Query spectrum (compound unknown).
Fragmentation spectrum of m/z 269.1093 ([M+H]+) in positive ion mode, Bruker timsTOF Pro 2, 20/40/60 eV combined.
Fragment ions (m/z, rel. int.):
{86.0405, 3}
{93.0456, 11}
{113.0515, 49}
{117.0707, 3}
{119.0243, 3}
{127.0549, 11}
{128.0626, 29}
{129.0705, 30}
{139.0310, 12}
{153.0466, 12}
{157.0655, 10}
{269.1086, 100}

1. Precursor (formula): C16H14FN2O+
2. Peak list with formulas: 153.0466 C7H6FN2O+, 139.0310 C6H4FN2O+, 113.0515 C5H6FN2+
3. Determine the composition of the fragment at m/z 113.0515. C5H6FN2+
4. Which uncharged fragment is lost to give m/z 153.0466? C9H8
5. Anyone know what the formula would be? C16H13FN2O
6. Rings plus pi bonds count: 11
7. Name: N-(6-fluoropyridin-3-yl)-1H,1aH,6H,6aH-cyclopropa[a]indene-1-carboxamide
8. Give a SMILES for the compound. O=C(Nc1ccc(F)nc1)C1C2Cc3ccccc3C21
